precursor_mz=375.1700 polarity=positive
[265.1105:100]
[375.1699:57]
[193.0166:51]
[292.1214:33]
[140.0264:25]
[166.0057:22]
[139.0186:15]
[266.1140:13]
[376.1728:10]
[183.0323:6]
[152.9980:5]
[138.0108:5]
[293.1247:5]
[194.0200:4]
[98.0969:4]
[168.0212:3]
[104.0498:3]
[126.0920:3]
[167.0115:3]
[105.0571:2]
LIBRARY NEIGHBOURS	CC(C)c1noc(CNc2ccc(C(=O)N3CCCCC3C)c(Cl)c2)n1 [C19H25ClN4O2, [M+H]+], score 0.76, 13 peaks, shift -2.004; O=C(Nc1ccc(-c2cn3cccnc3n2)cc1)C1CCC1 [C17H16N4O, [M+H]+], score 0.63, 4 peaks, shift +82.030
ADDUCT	[M+H]+
FORMULA	C18H23ClN6O
PRECURSOR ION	C18H24ClN6O+
FRAGMENTS	265.1105 C14H18ClN2O+, 193.0166 C9H6ClN2O+, 140.0264 C7H7ClN+
SMILES	CC1CCCCN1C(=O)c1ccc(NCc2nnnn2C2CC2)cc1Cl
INSTRUMENT	Bruker timsTOF Pro 2
COLLISION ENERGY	stepped 20/40/60 eV
CCS	194.6
